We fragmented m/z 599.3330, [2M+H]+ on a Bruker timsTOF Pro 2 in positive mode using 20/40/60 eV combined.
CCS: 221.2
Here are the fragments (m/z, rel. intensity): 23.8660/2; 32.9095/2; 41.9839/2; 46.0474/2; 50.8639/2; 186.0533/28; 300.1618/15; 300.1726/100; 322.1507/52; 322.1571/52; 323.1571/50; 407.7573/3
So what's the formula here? C17H21N3O2. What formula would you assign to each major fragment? 300.1726 C17H22N3O2+, 186.0533 C11H8NO2+. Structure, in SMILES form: N1(C(=O)Cc2cc3ccccc3[nH]c2=O)CCCC(NC)C1. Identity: 3-{2-[3-(methylamino)piperidin-1-yl]-2-oxoethyl}-1,2-dihydroquinolin-2-one.
